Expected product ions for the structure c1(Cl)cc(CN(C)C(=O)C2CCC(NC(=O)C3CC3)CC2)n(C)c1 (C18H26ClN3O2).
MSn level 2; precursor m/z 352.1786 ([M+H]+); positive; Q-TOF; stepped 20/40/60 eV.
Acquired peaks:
93.0577;3 (C6H7N+)
126.0918;8 (C7H12NO+)
127.0188;3
128.0266;100 (C6H7ClN+)
194.1178;9 (C11H16NO2+)
